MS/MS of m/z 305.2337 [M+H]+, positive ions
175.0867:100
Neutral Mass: 304.2263
Formula: C17H28N4O
Precursor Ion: C17H29N4O+
Fragments: 175.0867 C10H11N2O+
Smiles: CCN(CC)CCCNCc1ccc2c(c1)n(C)c(=O)n2C
Instrument: Orbitrap ID-X
Collision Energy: NCE 30
